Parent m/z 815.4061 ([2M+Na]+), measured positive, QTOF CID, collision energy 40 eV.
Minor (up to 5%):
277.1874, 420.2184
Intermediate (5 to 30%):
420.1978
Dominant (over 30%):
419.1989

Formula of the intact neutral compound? C20H32N2O4S.
